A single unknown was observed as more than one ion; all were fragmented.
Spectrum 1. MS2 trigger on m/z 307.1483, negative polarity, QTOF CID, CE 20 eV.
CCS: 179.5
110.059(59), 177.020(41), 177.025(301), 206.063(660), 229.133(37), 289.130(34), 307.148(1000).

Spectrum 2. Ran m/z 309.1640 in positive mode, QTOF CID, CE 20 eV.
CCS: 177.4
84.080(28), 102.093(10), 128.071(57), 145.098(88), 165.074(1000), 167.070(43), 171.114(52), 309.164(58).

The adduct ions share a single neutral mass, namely 308.1556 from 307.1483 as [M-H]-; 308.1567 from 309.1640 as [M+H]+.
Which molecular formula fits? C16H24N2O2S
Identify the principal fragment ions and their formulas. from the [M-H]- precursor, 229.133 C14H17N2O-; 206.063 C11H12NOS-; 177.025 C9H7NOS-; 110.059 C6H8NO-
Structure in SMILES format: C(=O)(NC(C)c1ccc(SCC)cc1)N1CCCC(O)C1
Which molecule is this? N-{1-[4-(ethylsulfanyl)phenyl]ethyl}-3-hydroxypiperidine-1-carboxamide
